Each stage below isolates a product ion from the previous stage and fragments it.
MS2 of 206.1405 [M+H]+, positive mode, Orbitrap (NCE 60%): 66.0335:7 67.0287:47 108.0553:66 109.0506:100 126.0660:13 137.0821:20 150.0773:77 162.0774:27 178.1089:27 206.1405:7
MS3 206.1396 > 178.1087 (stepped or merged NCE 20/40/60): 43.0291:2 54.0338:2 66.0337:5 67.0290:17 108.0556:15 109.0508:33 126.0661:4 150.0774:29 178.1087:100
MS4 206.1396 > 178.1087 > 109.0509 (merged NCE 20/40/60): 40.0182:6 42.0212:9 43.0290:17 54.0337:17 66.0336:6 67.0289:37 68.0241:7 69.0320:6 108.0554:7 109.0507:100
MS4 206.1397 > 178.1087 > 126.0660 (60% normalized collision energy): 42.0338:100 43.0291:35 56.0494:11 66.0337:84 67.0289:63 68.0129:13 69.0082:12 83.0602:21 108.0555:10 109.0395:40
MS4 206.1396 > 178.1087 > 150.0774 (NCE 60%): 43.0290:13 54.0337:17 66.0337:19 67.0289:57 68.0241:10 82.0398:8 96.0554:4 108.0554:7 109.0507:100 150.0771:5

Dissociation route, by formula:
C10H16N5+ -(C2H4)-> C8H12N5+ -(C2H4)-> C6H8N5+
formula: C10H15N5
name: trapidil
smiles: n1c(C)cc(N(CC)CC)n2ncnc12
